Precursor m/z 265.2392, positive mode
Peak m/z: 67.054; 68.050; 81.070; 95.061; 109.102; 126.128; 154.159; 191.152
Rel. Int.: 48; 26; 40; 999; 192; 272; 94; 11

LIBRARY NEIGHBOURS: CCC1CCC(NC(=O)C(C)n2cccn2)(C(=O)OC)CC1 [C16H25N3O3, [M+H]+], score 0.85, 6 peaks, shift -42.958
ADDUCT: [M+H]+
FORMULA: C15H28N4
RDBE: 4
GROUPS: secondary amine; tertiary amine; pyrazole
SMILES: Cc1n[nH]cc1CNCC1(N(C)C)CCCCCC1
INSTRUMENT: Bruker timsTOF Pro 2
COLLISION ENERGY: 40 eV
CCS: 163.4
